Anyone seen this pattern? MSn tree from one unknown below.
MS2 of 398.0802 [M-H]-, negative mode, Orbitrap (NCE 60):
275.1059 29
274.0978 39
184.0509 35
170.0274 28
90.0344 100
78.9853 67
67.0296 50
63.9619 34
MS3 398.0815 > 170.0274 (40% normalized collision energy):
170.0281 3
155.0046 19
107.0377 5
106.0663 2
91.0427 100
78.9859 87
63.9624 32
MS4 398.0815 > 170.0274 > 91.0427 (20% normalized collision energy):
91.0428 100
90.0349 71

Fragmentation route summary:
C19H16N3O5S- -(C12H8N2O3)-> C7H8NO2S- -(CH3O2S)-> C6H5N-
Candidate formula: C19H17N3O5S
Compound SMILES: CS(=O)(=O)c1cc(NC(=O)c2ccc(Cn3cccn3)cc2)cc(C(=O)O)c1
Assigned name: 3-methanesulfonyl-5-{4-[(1H-pyrazol-1-yl)methyl]benzamido}benzoic acid
